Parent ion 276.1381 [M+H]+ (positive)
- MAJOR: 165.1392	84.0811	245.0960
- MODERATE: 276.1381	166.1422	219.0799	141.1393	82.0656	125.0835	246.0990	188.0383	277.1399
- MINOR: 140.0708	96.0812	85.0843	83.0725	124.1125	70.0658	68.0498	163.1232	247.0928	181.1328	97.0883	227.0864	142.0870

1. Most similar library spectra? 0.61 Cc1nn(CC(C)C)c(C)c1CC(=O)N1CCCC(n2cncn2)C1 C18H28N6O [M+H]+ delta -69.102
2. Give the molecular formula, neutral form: C11H21N3O3S
3. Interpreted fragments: 245.0960 C10H17N2O3S+; 165.1392 C10H17N2+; 84.0811 C5H10N+
4. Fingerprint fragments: 70.0658 = pyrrolinium (proline/pyrrolidine immonium)
5. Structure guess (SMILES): CNS(=O)(=O)CC(=O)N(CC1CCCN1)C1CC1
6. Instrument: Bruker timsTOF Pro 2
7. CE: stepped 20/40/60 eV
8. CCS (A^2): 157.6
